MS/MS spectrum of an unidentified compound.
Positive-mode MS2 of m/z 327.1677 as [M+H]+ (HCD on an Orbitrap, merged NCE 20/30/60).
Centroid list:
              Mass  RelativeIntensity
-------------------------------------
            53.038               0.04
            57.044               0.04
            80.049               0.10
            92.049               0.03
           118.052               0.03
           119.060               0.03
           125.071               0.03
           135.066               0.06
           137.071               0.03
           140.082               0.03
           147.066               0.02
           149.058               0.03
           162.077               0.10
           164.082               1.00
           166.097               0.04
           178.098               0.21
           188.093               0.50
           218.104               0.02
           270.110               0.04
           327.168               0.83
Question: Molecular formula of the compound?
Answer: C15H18N8O
Question: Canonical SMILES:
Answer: Cc1nnc2ccc(N3CC(N(C)c4nccn(C)c4=O)C3)nn12
